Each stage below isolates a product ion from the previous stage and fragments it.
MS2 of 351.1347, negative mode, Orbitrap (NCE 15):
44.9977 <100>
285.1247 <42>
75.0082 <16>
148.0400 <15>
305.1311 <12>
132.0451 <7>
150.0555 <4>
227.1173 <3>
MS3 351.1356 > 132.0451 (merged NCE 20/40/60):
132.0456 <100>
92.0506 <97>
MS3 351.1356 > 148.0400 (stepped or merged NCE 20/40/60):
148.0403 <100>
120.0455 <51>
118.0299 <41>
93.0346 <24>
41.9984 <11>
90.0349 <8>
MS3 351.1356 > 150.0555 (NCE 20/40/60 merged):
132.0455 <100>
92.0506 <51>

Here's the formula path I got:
C17H20FN2O5- -(C9H14FNO4)-> C8H6NO-
C17H20FN2O5- -(C9H14FNO3)-> C8H6NO2-
C17H20FN2O5- -(C9H12FNO3)-> C8H8NO2-
Ionization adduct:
[M+HCOO]-
Neutral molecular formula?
C16H19FN2O3
Which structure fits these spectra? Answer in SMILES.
Cn1cccc1C(O)CCNC(=O)COc1ccccc1F
